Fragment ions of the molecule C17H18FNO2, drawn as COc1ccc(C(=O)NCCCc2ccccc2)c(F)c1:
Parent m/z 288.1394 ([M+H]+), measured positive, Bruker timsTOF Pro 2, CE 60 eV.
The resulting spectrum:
Large [above 30% of base peak]: 91.055, 95.030 [C6H4F+], 110.017 [C6H3FO+], 153.036 [C8H6FO2+]
Medium [5-30%]: 75.024, 77.040, 82.023 [C5H3F+], 97.046 [C6H6F+], 112.033 [C6H5FO+], 138.012 [C7H3FO2+]
Small [below 5%]: 74.016, 81.015 [C5H2F+], 125.041 [C7H6FO+]
